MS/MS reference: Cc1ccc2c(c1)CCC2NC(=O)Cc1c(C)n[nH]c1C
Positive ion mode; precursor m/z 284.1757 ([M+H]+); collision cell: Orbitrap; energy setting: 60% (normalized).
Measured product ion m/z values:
109.0764 : 100 / 131.0860 : 62 / 91.0545 : 30 / 116.0625 : 10 / 68.0496 : 9 / 129.0703 : 7 / 137.0716 : 3 / 154.0981 : 2 / 115.0546 : 2
